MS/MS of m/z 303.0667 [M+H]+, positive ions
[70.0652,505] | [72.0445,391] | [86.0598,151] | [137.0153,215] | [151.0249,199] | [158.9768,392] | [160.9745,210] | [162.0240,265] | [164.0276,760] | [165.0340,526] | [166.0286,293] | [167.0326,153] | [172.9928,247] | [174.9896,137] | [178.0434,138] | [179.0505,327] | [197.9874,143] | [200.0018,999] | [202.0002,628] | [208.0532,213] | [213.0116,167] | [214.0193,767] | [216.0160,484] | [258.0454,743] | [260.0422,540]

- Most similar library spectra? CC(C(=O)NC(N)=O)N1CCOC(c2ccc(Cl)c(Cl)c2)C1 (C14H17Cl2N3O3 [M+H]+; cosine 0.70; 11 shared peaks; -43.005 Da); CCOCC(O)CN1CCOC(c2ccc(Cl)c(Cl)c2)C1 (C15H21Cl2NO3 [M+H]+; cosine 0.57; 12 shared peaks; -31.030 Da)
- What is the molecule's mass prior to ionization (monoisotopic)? 302.0589
- Candidate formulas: C8H13ClF2N4O4 (+0.3 ppm), C13H16Cl2N2O2 (+1.8 ppm), C14H13F3O2S (+1.9 ppm), C9H8F6N4O (-2.7 ppm); 66 CHNOPSFCl formulas within 10 ppm
- What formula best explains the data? C13H16Cl2N2O2
- Peak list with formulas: 258.0454 C12H14Cl2NO+, 214.0193 C10H10Cl2N+, 200.0018 C9H8Cl2N+, 164.0276 C9H7ClN+, 162.0240 C10H7Cl+, 158.9768 C7H5Cl2+, 72.0445 C3H6NO+, 70.0652 C4H8N+
- Identify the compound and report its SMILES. CC(C(N)=O)N1CCOC(c2ccc(Cl)c(Cl)c2)C1
- MS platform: Bruker timsTOF Pro 2
- Which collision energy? 40 eV
- CCS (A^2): 172.3
